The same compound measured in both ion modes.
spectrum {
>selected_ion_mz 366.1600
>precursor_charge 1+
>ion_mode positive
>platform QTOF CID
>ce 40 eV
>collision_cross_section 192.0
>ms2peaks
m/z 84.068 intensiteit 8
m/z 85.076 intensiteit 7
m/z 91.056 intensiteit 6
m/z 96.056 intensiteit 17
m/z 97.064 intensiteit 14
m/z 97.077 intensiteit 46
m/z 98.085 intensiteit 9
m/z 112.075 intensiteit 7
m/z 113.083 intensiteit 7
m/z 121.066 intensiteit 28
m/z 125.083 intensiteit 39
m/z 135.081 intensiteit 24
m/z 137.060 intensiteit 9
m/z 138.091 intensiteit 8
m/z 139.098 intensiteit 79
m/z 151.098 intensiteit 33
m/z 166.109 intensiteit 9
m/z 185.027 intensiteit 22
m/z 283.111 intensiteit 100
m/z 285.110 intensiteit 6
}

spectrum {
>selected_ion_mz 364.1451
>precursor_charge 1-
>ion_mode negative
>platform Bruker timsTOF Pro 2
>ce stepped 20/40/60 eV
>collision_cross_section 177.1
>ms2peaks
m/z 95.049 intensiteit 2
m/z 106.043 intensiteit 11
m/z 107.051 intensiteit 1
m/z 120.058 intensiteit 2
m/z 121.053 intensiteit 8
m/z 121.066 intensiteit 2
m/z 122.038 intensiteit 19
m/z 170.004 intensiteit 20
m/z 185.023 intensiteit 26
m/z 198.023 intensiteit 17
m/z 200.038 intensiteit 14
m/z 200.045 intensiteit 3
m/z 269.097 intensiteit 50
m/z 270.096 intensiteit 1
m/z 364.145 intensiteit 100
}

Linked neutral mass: 365.1527 from 366.1600 as [M+H]+; 365.1524 from 364.1451 as [M-H]-
formula: C16H23N5O3S
fragments: from the [M+H]+ precursor, 283.111 C13H19N2O3S+, 151.098 C7H11N4+, 139.098 C6H11N4+, 125.083 C5H9N4+, 97.077 C5H9N2+
smiles: COc1ccc(S(=O)(=O)N2CCN(Cc3n[nH]c(C)n3)CC2)cc1C
